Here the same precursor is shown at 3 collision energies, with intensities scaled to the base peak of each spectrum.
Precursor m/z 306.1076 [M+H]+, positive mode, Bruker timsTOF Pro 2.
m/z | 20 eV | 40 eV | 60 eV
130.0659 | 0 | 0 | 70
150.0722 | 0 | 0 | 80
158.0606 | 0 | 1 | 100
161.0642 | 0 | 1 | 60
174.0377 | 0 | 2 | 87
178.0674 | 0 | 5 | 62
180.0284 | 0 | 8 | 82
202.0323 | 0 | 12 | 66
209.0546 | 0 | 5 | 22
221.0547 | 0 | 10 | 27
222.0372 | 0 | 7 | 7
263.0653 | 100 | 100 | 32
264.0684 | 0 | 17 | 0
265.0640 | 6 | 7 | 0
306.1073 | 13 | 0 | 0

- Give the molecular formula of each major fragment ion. 263.0653 C13H12FN2OS+; 221.0547 C11H10FN2S+
- Predicted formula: C15H16FN3OS
- SMILES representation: CNCCc1nc(-c2cc3c(cc2F)NC(=O)CC3)cs1
